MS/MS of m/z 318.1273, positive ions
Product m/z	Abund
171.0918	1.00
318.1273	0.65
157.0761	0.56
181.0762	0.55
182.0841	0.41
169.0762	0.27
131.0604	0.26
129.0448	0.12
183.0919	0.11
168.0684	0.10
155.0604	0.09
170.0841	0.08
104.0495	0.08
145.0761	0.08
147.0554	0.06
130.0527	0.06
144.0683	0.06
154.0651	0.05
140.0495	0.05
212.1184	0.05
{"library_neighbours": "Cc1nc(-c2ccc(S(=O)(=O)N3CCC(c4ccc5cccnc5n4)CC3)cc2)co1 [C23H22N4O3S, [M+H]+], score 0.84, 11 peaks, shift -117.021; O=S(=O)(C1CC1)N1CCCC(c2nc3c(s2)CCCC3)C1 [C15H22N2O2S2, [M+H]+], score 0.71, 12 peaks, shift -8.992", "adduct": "[M+H]+", "formula": "C16H19N3O2S", "fragments": "183.0919 C12H11N2+, 182.0841 C12H10N2+, 181.0762 C12H9N2+, 171.0918 C11H11N2+, 169.0762 C11H9N2+, 157.0761 C10H9N2+, 131.0604 C8H7N2+, 129.0448 C8H5N2+", "smiles": "O=S(=O)(C1CC1)N1CCC(c2ccc3cccnc3n2)CC1", "instrument": "Orbitrap ID-X, MSn scans merged into one pseudo-MS2", "collision_energy": "merged NCE 20/40/45/60"}
